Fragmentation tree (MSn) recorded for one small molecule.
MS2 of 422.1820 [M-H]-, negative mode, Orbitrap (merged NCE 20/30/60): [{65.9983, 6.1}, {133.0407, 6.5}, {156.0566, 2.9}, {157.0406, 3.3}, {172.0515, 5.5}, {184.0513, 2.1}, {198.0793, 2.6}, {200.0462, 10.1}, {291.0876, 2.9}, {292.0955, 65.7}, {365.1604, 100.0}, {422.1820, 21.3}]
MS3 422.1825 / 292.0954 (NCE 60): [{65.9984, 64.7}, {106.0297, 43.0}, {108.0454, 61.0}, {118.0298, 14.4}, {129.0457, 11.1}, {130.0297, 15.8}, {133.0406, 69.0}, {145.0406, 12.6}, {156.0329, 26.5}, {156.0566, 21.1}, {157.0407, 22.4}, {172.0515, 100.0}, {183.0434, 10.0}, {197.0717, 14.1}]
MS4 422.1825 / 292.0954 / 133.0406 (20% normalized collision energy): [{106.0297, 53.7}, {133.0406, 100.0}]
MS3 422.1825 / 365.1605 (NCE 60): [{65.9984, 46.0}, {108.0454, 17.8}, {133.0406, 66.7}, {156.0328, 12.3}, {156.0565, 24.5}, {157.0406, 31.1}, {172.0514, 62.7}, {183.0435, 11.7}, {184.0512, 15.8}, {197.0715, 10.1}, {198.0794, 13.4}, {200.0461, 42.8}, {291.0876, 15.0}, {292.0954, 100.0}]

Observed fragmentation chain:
C22H24N5O4-, minus C6H12NO2 gives C16H12N4O2-, minus C9H7N2O gives C7H5N2O-
C22H24N5O4-, minus C2H3NO gives C20H21N4O3-
Question: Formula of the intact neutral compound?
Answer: C22H25N5O4
Question: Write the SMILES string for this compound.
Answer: CNC(=O)Nc1cc(Oc2cncc(C)c2)c(-c2ccc(OCC(C)(C)O)nc2)cn1
